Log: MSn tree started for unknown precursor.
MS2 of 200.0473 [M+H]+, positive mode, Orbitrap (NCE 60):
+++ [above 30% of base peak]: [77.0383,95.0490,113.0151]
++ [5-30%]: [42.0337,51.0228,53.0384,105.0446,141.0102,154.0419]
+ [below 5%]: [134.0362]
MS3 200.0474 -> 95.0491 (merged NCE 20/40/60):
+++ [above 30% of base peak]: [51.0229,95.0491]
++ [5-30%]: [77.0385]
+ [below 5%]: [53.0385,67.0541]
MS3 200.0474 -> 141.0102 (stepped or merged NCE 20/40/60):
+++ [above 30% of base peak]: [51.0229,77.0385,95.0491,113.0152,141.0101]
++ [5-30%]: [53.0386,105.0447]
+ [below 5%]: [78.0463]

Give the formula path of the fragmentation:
C9H11ClNO2+ -(C2H5NO)-> C7H6ClO+
Question: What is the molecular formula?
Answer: C9H10ClNO2
Question: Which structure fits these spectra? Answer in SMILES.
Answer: OC(=O)C(NC)c1ccccc1Cl
